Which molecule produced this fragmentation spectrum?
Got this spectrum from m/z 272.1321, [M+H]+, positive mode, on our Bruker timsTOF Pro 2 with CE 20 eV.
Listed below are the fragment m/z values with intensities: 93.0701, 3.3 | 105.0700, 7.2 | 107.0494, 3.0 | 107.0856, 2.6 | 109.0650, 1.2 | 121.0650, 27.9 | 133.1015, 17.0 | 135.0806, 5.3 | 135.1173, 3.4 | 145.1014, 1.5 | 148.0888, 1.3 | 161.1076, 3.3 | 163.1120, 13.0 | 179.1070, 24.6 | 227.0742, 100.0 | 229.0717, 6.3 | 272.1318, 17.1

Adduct [M+H]+ -> M = 272.1321 - 1.0073 = 271.1248 Da
How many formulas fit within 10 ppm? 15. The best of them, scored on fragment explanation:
C11H15F2N5O +1.3 ppm, 86%
C13H21NO3S +2.2 ppm, 96%
C7H22N5O2PS +6.1 ppm, 48%
Looks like C13H21NO3S is the answer: fragments fit, +2.2 ppm, RDBE 4.
Main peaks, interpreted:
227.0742 C11H15O3S+, loss of dimethylamine or ethylamine (C2H7N)
163.1120 C11H15O+, loss of C2H7NO2S
135.1173 C10H15+, loss of C3H7NO3S
133.1015 C10H13+, loss of C3H9NO3S
121.0650 C8H9O+, loss of C5H13NO2S
105.0700 C8H9+, loss of C5H13NO3S
93.0701 C7H9+, loss of C6H13NO3S
Structural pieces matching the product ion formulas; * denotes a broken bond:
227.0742 *S(=O)(=O)c1cc(C(C)C)c(C)cc1OC
163.1120 *c1cc(C(C)C)c(C)cc1OC
135.1173 *c1cc(C)c(C(C)C)cc1*
133.1015 *c1cc(C)c(C(C)C)cc1*
Compound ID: 2-methoxy-N,N,4-trimethyl-5-(propan-2-yl)benzene-1-sulfonamide; molecular formula C13H21NO3S; SMILES N(C)(C)S(=O)(=O)c1cc(C(C)C)c(C)cc1OC
